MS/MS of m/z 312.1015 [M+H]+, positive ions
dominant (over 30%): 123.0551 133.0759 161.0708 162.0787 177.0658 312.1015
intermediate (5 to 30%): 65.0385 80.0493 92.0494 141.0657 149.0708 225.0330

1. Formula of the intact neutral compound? C13H17N3O4S
2. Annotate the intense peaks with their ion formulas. 225.0330 C9H9N2O3S+, 162.0787 C9H10N2O+, 161.0708 C9H9N2O+, 149.0708 C8H9N2O+, 133.0759 C8H9N2+, 80.0493 C5H6N+
3. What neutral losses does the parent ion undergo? C4H9NO (morpholine) to 225.0330
4. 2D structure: c1cc(S(=O)(=O)N2CCOCC2)oc1-c1n[nH]c(C)c1C
5. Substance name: 4-{[5-(3,4-DIMETHYL-1H-PYRAZOL-5-YL)FURAN-2-YL]SULFONYL}MORPHOLINE
6. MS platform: Orbitrap ID-X, MSn scans merged into one pseudo-MS2
7. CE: merged NCE 20/30/40/60
